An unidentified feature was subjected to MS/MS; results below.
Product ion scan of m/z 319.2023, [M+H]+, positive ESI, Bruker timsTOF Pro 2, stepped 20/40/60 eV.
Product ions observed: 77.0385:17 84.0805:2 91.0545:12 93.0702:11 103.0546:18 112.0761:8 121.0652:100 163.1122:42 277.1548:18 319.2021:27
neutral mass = 318.1943
fragments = 277.1548 C15H21N2O3+; 163.1122 C11H15O+; 121.0652 C8H9O+
neutral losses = C3H6 (propene) to 277.1548
diagnostic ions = 91.0545 = benzyl/tropylium, 77.0385 = phenyl
formula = C18H26N2O3
rdbe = 7
groups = amide, lactam, benzene ring
smiles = CC(C)Oc1ccc(CCNC(=O)C2(C)CCN(C)C2=O)cc1
name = 1,3-dimethyl-2-oxo-N-{2-[4-(propan-2-yloxy)phenyl]ethyl}pyrrolidine-3-carboxamide
